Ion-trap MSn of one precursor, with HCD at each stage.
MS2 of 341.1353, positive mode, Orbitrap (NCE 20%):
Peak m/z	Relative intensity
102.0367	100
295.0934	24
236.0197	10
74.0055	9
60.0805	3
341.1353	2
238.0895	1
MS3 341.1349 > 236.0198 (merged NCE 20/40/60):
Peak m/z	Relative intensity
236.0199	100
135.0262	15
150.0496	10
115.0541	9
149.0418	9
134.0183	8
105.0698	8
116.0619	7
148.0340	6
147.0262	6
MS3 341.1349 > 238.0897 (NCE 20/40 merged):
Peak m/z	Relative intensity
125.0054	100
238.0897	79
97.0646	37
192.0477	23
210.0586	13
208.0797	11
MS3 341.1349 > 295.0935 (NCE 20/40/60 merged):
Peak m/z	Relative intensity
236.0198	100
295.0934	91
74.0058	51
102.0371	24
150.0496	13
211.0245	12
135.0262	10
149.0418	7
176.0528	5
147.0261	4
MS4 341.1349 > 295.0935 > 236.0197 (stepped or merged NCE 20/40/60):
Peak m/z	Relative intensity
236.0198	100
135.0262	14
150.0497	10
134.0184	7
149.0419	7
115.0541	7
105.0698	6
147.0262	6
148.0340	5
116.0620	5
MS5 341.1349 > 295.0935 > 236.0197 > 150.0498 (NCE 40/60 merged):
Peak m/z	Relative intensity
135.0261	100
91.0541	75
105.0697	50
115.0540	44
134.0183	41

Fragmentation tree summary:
C16H25N2O2S2+ -(C5H15NO)-> C11H10NOS2+
C16H25N2O2S2+ -(C4H9NS)-> C12H16NO2S+
C16H25N2O2S2+ -(C2H6O)-> C14H19N2OS2+ -(C3H9N)-> C11H10NOS2+ -(C2NOS)-> C9H10S+
PRECURSOR_TYPE: [M+H]+. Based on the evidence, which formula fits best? C16H24N2O2S2. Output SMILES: CCOC(=O)c1c(NC(=S)N(C)CC)sc2c1C(C)CCC2.
